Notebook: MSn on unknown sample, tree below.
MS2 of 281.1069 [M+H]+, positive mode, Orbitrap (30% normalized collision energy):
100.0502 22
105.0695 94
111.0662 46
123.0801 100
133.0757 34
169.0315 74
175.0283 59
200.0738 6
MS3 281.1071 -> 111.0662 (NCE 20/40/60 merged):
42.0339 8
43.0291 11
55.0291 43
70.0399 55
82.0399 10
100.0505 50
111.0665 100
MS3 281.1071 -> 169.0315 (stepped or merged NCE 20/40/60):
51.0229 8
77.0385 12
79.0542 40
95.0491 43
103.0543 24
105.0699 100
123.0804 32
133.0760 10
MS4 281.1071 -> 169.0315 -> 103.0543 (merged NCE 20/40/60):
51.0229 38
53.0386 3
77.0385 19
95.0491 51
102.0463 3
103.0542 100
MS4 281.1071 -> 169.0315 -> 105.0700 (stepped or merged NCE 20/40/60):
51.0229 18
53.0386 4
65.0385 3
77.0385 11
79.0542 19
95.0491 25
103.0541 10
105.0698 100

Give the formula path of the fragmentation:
C12H17N4O2S+ -(C8H10O2S)-> C4H7N4+
C12H17N4O2S+ -(C4H8N4)-> C8H9O2S+ -(H2O2S)-> C8H7+
C12H17N4O2S+ -(C4H8N4)-> C8H9O2S+ -(O2S)-> C8H9+
formula: C12H16N4O2S
smiles: Cc1ccc(S(=O)(=O)N(C)Cc2ncn[nH]2)c(C)c1
